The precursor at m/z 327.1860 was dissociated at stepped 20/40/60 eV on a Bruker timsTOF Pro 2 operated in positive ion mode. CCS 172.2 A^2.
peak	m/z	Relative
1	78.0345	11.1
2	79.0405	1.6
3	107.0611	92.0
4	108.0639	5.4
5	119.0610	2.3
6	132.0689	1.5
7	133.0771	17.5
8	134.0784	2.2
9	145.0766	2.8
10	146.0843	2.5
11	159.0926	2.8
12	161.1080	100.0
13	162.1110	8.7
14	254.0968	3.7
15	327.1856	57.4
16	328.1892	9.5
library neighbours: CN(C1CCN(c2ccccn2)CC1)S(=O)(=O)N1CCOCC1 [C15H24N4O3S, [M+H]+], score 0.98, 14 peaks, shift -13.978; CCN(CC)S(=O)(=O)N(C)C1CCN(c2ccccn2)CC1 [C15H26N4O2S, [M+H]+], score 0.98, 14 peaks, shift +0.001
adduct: [M+H]+
candidate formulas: C14H31ClN2O2S (-2.3 ppm), C12H25ClF2N6 (-3.1 ppm), C15H26N4O2S (+3.3 ppm), C10H24F2N8S (-7.8 ppm); 29 CHNOPSFCl formulas within 10 ppm
formula: C15H26N4O2S
fragments: 254.0968 C11H16N3O2S+, 161.1080 C10H13N2+, 133.0771 C8H9N2+, 107.0611 C6H7N2+, 78.0345 C5H4N+
smiles: CC(C)N(C)S(=O)(=O)N(C)C1CCN(c2ccccn2)CC1
